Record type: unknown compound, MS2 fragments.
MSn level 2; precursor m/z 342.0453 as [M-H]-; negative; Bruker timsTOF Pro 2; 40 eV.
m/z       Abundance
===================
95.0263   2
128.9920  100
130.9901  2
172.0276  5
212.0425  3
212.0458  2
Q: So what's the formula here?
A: C17H11ClFN3O2
Q: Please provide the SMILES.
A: O=C(Nc1cccc(Oc2cnccn2)c1)c1cc(Cl)ccc1F
